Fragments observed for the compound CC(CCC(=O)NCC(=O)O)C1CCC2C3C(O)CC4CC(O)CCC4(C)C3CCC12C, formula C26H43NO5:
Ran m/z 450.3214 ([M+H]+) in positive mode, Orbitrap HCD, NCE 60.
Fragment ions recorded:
tall: m/z 161.132 [C12H17+],159.117 [C12H15+],147.117 [C11H15+],145.101 [C11H13+],135.117 [C10H15+],133.101 [C10H13+],121.101 [C9H13+],119.085 [C9H11+],109.101 [C8H13+],107.085 [C8H11+],105.070 [C8H9+],95.085 [C7H11+],93.070 [C7H9+],81.070 [C6H9+],76.039 [C2H6NO2+],67.054 [C5H7+]
